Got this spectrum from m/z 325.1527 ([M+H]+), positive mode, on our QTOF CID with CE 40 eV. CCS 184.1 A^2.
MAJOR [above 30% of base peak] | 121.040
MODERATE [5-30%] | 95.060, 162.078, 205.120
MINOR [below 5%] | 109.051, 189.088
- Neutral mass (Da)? 324.1447
- Write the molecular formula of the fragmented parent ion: C15H17N8O+
- Fragmentation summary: 205.120 C9H13N6+; 189.088 C8H9N6+; 162.078 C7H8N5+; 121.040 C6H5N2O+; 95.060 C5H7N2+
- Which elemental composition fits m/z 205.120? C9H13N6+
- What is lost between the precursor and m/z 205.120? C6H4N2O
- What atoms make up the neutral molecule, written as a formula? C15H16N8O
- Double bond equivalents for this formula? 12
- Groups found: aniline nitrogen; urea; pyridine; piperazine
- Candidate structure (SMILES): O=C(Nc1cccnc1)N1CCN(c2cncc3ncnn23)CC1
